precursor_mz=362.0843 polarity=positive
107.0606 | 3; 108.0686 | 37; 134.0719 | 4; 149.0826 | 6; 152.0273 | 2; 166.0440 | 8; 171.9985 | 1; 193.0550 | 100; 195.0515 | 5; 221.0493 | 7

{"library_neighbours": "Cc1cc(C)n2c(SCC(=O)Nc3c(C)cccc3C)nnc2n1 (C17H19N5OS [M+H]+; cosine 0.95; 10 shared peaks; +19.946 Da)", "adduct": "[M+H]+", "candidate_formulas": "C16H16ClN5OS (+1.7 ppm), C13H26Cl2NO2PS (-7.9 ppm), C13H17Cl2F4N3 (+9.6 ppm); 113 CHNOPSFCl formulas within 10 ppm", "formula": "C16H16ClN5OS", "fragments": "221.0493 C9H9N4OS+; 193.0550 C8H9N4S+; 149.0826 C7H9N4+", "smiles": "Cc1cc(C)n2c(SCC(=O)Nc3ccc(C)c(Cl)c3)nnc2n1", "instrument": "Bruker timsTOF Pro 2", "collision_energy": "40 eV", "ccs": "189.2"}
